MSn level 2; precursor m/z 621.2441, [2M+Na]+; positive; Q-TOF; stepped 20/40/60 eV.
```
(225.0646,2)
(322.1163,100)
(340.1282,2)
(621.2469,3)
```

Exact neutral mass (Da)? 299.1270
Molecular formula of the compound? C16H17N3O3
Molecular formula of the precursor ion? C32H34N6NaO6+
Major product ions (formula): 322.1163 C16H17N3NaO3+
Give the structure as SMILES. Cc1ccn(-c2cccc(C(=O)N3CCCC3C(=O)O)c2)n1
State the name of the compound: 1-[3-(3-methyl-1H-pyrazol-1-yl)benzoyl]pyrrolidine-2-carboxylic acid
